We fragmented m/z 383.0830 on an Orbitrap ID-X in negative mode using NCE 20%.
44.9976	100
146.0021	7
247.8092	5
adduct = [M+HCOO]-
neutral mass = 338.0849
formula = C14H15FN4O3S
smiles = C(=O)(Cc1ccc(F)cc1)N1CC(S(=O)(=O)c2nncn2C)C1
